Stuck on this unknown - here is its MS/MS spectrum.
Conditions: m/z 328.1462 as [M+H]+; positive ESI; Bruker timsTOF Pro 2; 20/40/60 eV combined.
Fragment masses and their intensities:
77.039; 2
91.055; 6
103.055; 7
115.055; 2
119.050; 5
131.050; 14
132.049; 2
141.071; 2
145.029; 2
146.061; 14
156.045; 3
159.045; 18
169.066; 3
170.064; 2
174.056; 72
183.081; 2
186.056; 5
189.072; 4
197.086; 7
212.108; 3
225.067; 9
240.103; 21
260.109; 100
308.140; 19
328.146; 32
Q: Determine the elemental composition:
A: C18H18FN3O2
Q: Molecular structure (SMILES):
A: O=C(NCC1(CF)CC1)c1oc2ccccc2c1Cn1cccn1
